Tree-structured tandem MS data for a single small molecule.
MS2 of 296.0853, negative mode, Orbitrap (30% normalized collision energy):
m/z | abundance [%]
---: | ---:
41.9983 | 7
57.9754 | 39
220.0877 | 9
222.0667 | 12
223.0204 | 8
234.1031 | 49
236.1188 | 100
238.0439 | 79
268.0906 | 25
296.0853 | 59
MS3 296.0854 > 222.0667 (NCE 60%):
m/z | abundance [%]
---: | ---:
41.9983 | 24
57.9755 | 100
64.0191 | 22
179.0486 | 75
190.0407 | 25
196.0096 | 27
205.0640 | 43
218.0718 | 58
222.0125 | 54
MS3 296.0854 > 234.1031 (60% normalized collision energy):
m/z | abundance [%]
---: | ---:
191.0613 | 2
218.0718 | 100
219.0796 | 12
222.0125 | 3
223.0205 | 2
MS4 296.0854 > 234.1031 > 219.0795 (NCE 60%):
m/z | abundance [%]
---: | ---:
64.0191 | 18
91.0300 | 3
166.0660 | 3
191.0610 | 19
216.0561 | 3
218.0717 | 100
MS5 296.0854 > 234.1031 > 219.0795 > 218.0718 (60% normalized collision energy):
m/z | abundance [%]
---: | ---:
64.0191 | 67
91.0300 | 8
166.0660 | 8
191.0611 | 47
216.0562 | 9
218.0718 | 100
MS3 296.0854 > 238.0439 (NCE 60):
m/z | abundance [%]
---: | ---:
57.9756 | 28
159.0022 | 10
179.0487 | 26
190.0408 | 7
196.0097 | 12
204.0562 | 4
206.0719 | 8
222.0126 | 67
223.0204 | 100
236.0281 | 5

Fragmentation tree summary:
C16H14N3OS- -(CH2OS)-> C15H12N3- -(CH3)-> C14H9N3- -(H)-> C14H8N3-
C16H14N3OS- -(C3H6O)-> C13H8N3S-
1. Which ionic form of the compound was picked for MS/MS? [M-H]-
2. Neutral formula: C16H15N3OS
3. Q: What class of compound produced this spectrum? Organoheterocyclic compounds > Benzoxazines
4. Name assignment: Tanaproget
5. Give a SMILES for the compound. Cn1c(C#N)ccc1-c1ccc2c(c1)C(C)(C)OC(=S)N2
